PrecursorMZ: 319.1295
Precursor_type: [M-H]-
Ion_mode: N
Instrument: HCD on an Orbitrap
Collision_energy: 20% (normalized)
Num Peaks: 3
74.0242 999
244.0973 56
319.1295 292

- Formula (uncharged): C16H20N2O5
- Name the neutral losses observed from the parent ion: C2H5NO2 (glycine) to 244.0973
- Structure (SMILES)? O=C(O)CNC(=O)Cc1ccc(NC(=O)C2CCCCO2)cc1
